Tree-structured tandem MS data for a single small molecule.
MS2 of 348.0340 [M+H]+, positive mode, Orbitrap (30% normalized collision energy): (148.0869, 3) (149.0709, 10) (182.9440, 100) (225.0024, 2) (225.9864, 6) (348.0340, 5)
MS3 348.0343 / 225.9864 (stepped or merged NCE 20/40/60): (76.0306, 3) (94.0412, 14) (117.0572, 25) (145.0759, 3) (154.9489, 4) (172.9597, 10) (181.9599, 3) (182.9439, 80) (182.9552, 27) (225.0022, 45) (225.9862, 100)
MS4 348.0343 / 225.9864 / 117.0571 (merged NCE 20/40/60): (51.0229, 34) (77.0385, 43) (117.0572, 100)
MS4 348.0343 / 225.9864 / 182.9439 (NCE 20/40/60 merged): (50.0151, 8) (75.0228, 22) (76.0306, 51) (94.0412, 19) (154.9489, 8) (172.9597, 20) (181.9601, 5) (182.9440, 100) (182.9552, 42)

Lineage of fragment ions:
C15H15BrN3O2+, minus C6H6N2O gives C9H9BrNO+, minus CH2BrO gives C8H7N+
C15H15BrN3O2+, minus C6H6N2O gives C9H9BrNO+, minus C2H5N gives C7H4BrO+
Question: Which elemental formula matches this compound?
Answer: C15H14BrN3O2
Question: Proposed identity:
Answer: N-{2-[(2-bromobenzoyl)amino]ethyl}isonicotinamide
Question: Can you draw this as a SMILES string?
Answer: C(=O)(NCCNC(=O)c1ccncc1)c1ccccc1Br
